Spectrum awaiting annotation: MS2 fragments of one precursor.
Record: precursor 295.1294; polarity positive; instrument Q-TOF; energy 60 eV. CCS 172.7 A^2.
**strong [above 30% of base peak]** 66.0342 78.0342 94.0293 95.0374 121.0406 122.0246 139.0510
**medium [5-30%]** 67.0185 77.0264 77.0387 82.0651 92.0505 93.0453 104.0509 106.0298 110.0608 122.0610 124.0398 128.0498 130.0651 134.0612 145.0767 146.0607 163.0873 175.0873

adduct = [M+H]+
formula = C14H18N2O5
groups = carboxylic acid; amide; pyridine
smiles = c1cc(C(=O)NC2(C(=O)O)CCOCC2)cc(OCC)n1
name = 4-(2-ethoxypyridine-4-amido)oxane-4-carboxylic acid
